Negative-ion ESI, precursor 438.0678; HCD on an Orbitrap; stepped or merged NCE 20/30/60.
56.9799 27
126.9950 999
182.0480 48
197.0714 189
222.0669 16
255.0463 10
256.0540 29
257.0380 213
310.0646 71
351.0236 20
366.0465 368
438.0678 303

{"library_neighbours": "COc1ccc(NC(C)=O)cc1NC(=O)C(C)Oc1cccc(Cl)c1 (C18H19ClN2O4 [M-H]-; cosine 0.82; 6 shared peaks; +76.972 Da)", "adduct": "[M-H]-", "formula": "C22H18ClN3O3S", "fragments": "366.0465 C19H13ClN3OS-, 257.0380 C15H10ClO2-, 126.9950 C6H4ClO-", "name": "2-(3-chlorophenoxy)-N-(6-methyl-5-oxo-5,6-dihydropyrido[2,3-b][1,5]benzothiazepin-9-yl)propanamide", "smiles": "CC(Oc1cccc(Cl)c1)C(=O)Nc1ccc2c(c1)Sc1ncccc1C(=O)N2C"}
